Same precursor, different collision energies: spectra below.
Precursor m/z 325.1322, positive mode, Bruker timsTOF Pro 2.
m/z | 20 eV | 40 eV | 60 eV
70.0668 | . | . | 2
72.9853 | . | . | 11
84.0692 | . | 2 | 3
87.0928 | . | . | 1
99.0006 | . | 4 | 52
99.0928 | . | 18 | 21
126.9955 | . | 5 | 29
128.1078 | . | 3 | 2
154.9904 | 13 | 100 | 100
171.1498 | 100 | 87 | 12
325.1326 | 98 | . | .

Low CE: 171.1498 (C9H19N2O+) most intense. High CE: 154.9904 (C7H4ClO2+) most intense.
{"adduct": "[M+H]+", "fragments": "171.1498 C9H19N2O+, 154.9904 C7H4ClO2+, 126.9955 C6H4ClO+, 99.0928 C5H11N2+, 99.0006 C5H4Cl+", "formula": "C16H21ClN2O3", "smiles": "C(C1CCOC1)N1CCN(C(=O)c2ccc(Cl)cc2O)CC1", "name": "5-chloro-2-{4-[(oxolan-3-yl)methyl]piperazine-1-carbonyl}phenol"}
